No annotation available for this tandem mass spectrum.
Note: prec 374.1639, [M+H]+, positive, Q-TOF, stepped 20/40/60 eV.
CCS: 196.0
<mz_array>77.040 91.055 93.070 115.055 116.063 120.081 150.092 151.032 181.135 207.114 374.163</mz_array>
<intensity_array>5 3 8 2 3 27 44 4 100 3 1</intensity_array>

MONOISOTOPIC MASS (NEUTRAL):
373.1557
State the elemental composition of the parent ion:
C20H25ClN3O2+
What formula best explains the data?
C20H24ClN3O2
Structure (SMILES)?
COc1c(C)cnc(CN(C)C(=O)NC2CCc3c(Cl)cccc32)c1C
